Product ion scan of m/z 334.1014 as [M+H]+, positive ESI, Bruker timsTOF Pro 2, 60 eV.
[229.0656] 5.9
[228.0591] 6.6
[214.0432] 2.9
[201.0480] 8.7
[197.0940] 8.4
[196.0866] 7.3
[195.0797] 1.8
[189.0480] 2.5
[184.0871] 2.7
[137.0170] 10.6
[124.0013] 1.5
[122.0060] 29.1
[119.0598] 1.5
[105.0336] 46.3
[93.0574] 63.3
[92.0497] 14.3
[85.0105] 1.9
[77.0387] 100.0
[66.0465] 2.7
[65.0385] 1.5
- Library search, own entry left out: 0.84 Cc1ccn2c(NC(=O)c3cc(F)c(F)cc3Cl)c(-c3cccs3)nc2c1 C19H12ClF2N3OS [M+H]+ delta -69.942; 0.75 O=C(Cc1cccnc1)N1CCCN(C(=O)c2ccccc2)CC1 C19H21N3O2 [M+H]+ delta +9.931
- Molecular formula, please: C19H15N3OS
- Fragment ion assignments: 228.0591 C12H10N3S+; 201.0480 C11H9N2S+; 105.0336 C7H5O+; 93.0574 C6H7N+; 92.0497 C6H6N+; 77.0387 C6H5+
- Rings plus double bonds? 14
- Best-matching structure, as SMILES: Cc1ccc2nc(-c3cccs3)c(NC(=O)c3ccccc3)n2c1
